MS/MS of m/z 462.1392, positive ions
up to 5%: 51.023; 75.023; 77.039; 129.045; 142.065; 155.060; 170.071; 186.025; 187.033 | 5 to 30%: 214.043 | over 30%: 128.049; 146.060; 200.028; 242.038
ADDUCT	[M+H]+
CANDIDATE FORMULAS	C24H20FN5O2S (-0.5 ppm), C21H18F3N5O4 (+1.8 ppm), C16H27ClF3N5OS2 (+4.7 ppm); 141 CHNOPSFCl formulas within 5 ppm
FORMULA	C24H20FN5O2S
PRECURSOR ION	C24H21FN5O2S+
DIAGNOSTIC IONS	77.039 = phenyl
SMILES	O=C(CSc1nnc2ccc3ccccc3n12)N1CCC(c2noc3ccc(F)cc23)CC1
INSTRUMENT	Orbitrap ID-X, MSn scans merged into one pseudo-MS2
COLLISION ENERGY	merged NCE 20/30/40/60
